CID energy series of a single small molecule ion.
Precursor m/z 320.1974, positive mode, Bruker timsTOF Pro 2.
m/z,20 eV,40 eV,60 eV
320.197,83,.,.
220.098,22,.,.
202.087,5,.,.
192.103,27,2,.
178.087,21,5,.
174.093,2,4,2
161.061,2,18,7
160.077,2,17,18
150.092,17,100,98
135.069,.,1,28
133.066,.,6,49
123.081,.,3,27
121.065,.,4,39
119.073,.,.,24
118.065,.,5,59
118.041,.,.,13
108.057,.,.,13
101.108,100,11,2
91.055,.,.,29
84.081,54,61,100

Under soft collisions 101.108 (C5H13N2+) leads; under hard collisions 84.081 (C5H10N+) leads.
ADDUCT	[M+H]+
FRAGMENTS	220.098 C12H14NO3+; 192.103 C11H14NO2+; 178.087 C10H12NO2+; 161.061 C10H9O2+; 160.077 C10H10NO+; 150.092 C9H12NO+; 135.069 C8H9NO+; 133.066 C9H9O+
FORMULA	C17H25N3O3
SMILES	C(Cc1cccc(OC)c1)(NC(C)=O)C(=O)N1CCCC(N)C1
NAME	N-[1-(3-aminopiperidin-1-yl)-3-(3-methoxyphenyl)-1-oxopropan-2-yl]acetamide
